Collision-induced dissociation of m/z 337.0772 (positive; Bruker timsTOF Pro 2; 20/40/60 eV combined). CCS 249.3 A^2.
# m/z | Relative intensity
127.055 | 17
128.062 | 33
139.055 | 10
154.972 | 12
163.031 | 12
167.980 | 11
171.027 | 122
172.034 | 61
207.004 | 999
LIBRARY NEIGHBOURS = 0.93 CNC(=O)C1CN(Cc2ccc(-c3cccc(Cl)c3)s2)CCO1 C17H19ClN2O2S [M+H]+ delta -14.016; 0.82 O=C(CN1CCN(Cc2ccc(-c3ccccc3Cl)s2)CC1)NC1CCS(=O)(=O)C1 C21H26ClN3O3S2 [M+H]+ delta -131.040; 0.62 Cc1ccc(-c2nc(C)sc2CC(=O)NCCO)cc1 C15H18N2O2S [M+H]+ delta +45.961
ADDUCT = [M+H]+
CANDIDATE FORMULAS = C16H17ClN2O2S (0.0 ppm), C22H9FN2O (+0.1 ppm), C15H17N2O3PS (+0.5 ppm); 109 CHNOPSFCl formulas within 10 ppm
FORMULA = C16H17ClN2O2S
PRECURSOR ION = C16H18ClN2O2S+
SMILES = NC(=O)C1CN(Cc2ccc(-c3cccc(Cl)c3)s2)CCO1
